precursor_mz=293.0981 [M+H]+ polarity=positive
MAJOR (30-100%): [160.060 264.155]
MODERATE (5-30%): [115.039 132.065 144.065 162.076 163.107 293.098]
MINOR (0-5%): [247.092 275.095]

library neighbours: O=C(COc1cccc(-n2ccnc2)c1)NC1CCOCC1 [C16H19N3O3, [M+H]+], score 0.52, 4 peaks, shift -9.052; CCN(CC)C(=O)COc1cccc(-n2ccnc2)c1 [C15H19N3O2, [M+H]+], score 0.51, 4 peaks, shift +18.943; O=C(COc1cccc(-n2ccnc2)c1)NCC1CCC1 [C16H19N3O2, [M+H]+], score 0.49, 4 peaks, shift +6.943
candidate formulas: C10H16N2O8 (+0.5 ppm), C16H14F2O3 (-0.9 ppm), C19H16OS (-4.7 ppm); 24 CHNOPSFCl formulas within 5 ppm
formula: C10H16N2O8
precursor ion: C10H17N2O8+
fragments: 160.060 C6H10NO4+, 144.065 C6H10NO3+, 115.039 C5H7O3+
instrument: Orbitrap ID-X
collision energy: NCE 15%
